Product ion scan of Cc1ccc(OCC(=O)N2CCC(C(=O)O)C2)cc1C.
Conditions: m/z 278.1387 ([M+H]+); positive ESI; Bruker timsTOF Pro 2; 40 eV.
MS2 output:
+++ (>30%) at m/z 105.070 112.076 128.071 135.081.
++ (5-30%) at m/z 79.054 87.032 91.055 98.061 107.050 107.086 114.055 122.073.
